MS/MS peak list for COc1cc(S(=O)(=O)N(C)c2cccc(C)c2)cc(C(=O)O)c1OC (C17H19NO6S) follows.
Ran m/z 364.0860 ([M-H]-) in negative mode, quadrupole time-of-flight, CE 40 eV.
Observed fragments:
107.050 4 C7H7O-
120.082 100 C8H10N-
122.037 3 C7H6O2-
139.993 2
141.002 10
171.012 8 C7H7O3S-
196.114 4
210.093 7
Collision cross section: 182.1
